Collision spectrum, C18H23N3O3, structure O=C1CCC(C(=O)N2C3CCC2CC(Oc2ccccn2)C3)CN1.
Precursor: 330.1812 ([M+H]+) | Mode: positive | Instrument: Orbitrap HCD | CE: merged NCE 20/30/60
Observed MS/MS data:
330.182 15
235.144 100
143.081 26
110.096 56
98.060 10
96.044 39
93.070 21
91.054 9
